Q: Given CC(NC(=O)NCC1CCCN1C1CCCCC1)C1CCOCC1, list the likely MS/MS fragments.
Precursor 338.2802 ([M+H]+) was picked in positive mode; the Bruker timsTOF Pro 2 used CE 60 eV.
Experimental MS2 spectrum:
{"ions": [[67.055, 3, "C5H7+"], [82.066, 6, "C5H8N+"], [83.086, 10, "C6H11+"], [84.081, 100, "C5H10N+"], [95.086, 6, "C7H11+"], [99.092, 2, "C5H11N2+"], [112.112, 3, "C7H14N+"], [127.087, 25, "C6H11N2O+"], [166.160, 11, "C11H20N+"]]}
CCS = 189.1
